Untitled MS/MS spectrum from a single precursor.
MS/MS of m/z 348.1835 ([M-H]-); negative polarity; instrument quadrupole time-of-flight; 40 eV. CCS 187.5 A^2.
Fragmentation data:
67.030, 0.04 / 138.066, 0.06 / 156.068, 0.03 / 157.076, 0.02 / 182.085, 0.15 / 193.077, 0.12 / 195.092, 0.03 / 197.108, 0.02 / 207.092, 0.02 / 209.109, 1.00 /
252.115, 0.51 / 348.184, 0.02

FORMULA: C20H23N5O
SMILES: c1(C2CCCCN2C(=O)c2ccnn2CC)nc(-c2ccccc2)c[nH]1
NAME: 1-(1-ethyl-1H-pyrazole-5-carbonyl)-2-(4-phenyl-1H-imidazol-2-yl)piperidine
